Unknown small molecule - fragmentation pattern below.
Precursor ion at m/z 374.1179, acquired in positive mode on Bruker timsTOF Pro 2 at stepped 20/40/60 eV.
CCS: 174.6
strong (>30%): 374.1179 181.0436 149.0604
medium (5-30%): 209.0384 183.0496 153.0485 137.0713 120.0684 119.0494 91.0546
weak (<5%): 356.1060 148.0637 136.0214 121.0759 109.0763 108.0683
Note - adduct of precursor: [M+H]+
Q: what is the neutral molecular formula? C18H19N3O4S
Which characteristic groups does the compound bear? amide; lactam; benzene ring; thiazole
Best-matching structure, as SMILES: O=C(Cc1csc(N2CCCC2=O)n1)NCCc1ccc2c(c1)OCO2
Best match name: N-[2-(1,3-dioxaindan-5-yl)ethyl]-2-[2-(2-oxopyrrolidin-1-yl)-1,3-thiazol-4-yl]acetamide
